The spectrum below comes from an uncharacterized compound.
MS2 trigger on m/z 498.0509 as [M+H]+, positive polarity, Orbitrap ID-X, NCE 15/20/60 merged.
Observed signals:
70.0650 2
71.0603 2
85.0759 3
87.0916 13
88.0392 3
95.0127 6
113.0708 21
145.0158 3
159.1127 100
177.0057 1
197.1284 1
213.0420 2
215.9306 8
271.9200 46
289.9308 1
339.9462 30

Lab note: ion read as [M+H]+, so M = 498.0509 - 1.0073 = 497.0436 Da.
The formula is C19H20IN3O5 (-2.3 ppm, RDBE 11).
Can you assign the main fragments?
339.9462 C12H7INO3+, loss of C7H14N2O2
271.9200 C8H3INO2+, loss of C11H18N2O3
215.9306 C6H3IN+, loss of C13H18N2O5
159.1127 C7H15N2O2+, loss of C12H6INO3
113.0708 C5H9N2O+, loss of C14H12INO4
95.0127 C5H3O2+, loss of C14H18IN3O3
87.0916 C4H11N2+, loss of C15H10INO5
85.0759 C4H9N2+, loss of C15H12INO5
What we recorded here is ethyl 4-[2-(2-furoylamino)-5-iodobenzoyl]-1-piperazinecarboxylate, with formula C19H20IN3O5 and SMILES CCOC(=O)N1CCN(C(=O)c2cc(I)ccc2NC(=O)c2ccco2)CC1.
